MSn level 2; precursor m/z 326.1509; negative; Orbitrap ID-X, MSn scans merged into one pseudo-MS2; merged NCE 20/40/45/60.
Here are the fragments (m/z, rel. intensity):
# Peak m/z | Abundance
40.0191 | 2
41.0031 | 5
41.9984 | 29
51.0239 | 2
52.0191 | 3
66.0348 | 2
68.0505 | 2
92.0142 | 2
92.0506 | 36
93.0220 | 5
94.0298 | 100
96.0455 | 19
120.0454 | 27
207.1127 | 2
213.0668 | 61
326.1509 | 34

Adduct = [M-H]-
Candidate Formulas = C18H21N3O3 (-0.4 ppm), C9H23FN7O3P (-0.7 ppm), C13H21F4N3O2 (+3.6 ppm); 17 CHNOPSFCl formulas within 5 ppm
Formula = C18H21N3O3
Precursor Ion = C18H20N3O3-
Diagnostic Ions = 41.9984 = cyanate
Smiles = O=C(Nc1ccccc1)c1ccc(=O)n(CCN2CCOCC2)c1
Name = 1-[2-(MORPHOLIN-4-YL)ETHYL]-6-OXO-N-PHENYL-1,6-DIHYDROPYRIDINE-3-CARBOXAMIDE
